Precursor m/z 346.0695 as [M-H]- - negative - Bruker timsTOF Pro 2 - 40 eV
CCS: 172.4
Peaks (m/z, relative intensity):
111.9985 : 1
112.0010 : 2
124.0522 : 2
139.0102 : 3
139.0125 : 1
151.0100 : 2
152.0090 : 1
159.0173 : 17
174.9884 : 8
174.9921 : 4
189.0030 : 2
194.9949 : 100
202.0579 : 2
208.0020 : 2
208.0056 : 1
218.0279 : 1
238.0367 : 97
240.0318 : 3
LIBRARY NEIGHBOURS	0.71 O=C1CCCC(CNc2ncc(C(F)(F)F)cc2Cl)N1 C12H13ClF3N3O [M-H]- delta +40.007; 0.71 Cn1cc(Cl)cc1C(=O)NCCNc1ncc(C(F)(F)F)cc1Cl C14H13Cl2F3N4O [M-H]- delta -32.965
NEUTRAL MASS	347.0761
CANDIDATE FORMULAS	C10H23Cl2N5S2 (-1.2 ppm), C13H13ClF3N5O (+2.0 ppm), C17H18NO3PS (+6.6 ppm), C12H13N9S2 (+9.3 ppm), C27H9N (+9.4 ppm); 96 CHNOPSFCl formulas within 10 ppm
FORMULA	C13H13ClF3N5O
PRECURSOR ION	C13H12ClF3N5O-
SMILES	O=C(Cn1cccn1)NCCNc1ncc(C(F)(F)F)cc1Cl
